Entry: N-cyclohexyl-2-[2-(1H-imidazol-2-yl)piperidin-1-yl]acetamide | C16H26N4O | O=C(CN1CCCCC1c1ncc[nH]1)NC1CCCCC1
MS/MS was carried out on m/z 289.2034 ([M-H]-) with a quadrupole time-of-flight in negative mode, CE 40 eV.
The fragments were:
82.068 (17) (C5H8N-),
93.048 (16) (C5H5N2-),
107.062 (18) (C6H7N2-),
119.059 (12),
121.080 (15),
147.046 (28) (C7H5N3O-),
150.104 (62) (C8H12N3-),
155.118 (87) (C8H15N2O-),
162.105 (22) (C9H12N3-),
164.121 (100) (C9H14N3-),
289.205 (35) (C16H25N4O-)
